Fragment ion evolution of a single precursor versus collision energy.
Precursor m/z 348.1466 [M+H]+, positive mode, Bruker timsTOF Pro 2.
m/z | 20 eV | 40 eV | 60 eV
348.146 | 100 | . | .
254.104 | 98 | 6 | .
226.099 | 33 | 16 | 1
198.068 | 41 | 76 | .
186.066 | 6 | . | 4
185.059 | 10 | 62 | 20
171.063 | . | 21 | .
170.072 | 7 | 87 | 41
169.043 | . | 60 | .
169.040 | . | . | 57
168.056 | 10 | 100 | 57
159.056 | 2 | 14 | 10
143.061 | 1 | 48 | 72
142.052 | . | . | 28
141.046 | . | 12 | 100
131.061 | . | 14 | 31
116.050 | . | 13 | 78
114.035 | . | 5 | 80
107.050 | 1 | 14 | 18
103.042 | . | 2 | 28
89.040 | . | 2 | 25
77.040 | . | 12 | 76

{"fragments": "254.104 C13H12N5O+, 107.050 C7H7O+, 89.040 C7H5+, 77.040 C6H5+", "formula": "C19H17N5O2", "smiles": "O=c1c2nnn(-c3ccccc3)c2ncn1CCCOc1ccccc1"}
